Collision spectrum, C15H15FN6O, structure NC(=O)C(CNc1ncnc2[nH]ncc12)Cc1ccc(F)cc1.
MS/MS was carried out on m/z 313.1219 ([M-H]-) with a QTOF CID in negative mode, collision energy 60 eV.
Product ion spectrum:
Strong [>30%] | 91.031; 92.026; 95.031; 107.037; 117.020; 119.036; 134.047; 146.047
